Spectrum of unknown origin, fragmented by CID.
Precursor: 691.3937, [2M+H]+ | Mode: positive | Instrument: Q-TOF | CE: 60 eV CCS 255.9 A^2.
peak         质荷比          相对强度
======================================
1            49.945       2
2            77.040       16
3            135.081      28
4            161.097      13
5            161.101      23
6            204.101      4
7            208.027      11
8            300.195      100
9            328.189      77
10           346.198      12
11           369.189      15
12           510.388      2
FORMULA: C20H27NO4
SMILES: C1CCCN(C(=O)CC2(C(=O)O)CCCCC2)c2cc(OC)ccc21
